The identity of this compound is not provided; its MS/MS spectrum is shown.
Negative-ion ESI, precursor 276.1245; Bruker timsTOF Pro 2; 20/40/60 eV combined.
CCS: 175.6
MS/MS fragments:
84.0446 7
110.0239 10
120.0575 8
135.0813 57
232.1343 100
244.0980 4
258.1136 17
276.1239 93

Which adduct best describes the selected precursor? [M-H]-
Exercise: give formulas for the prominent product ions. 258.1136 C15H16NO3-; 232.1343 C14H18NO2-; 135.0813 C9H11O-
What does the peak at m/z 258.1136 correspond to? C15H16NO3-
Losses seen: H2O (water) to 258.1136; CO2 (carbon dioxide) to 232.1343
Suggest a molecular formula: C15H19NO4
In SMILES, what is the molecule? COc1cc(CCNC(=O)C2CC2C(=O)O)ccc1C
